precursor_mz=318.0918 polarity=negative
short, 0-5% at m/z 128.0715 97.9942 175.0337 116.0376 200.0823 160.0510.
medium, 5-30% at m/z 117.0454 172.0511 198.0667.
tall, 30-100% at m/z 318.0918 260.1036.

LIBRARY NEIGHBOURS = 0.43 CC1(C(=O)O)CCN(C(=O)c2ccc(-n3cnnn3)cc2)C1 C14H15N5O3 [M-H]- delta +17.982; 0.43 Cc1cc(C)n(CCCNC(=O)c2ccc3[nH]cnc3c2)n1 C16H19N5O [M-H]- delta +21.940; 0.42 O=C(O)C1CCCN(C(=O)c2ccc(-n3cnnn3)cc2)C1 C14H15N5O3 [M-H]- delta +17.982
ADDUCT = [M-H]-
CANDIDATE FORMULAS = C15H17N3O3S (0.0 ppm), C14H19ClFNO4 (+1.3 ppm), C10H20F2NO6P (-1.7 ppm), C23H13NO (-2.0 ppm), C9H18N7O2PS (+3.3 ppm); 29 CHNOPSFCl formulas within 5 ppm
FORMULA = C15H17N3O3S
GROUPS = amide, aniline nitrogen, benzene ring, thiazole
SMILES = O=C(NCC1COCCO1)c1cccc(Nc2nccs2)c1
INSTRUMENT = Orbitrap ID-X
COLLISION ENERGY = stepped or merged NCE 20/45/60
